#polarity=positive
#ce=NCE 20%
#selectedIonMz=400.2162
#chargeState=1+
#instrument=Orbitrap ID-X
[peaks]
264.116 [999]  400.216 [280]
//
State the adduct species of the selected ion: [M+H]+
Molecular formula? C21H29N5OS
Which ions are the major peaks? 264.116 C13H18N3OS+
Present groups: amide, aniline nitrogen, thioether, benzene ring, piperidine, pyrimidine
Proposed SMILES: c1c(SCC(=O)Nc2ccc(N(C)C)cc2)ncnc1N1CCCCC1CC
Which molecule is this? N-[4-(DIMETHYLAMINO)PHENYL]-2-{[6-(2-ETHYLPIPERIDIN-1-YL)PYRIMIDIN-4-YL]SULFANYL}ACETAMIDE
